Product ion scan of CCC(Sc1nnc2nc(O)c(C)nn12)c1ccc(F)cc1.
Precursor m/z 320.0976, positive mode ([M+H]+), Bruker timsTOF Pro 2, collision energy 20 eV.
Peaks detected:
109.0455 -- 9, 137.0775 -- 15, 184.0294 -- 100, 186.0219 -- 6
Collision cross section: 169.5
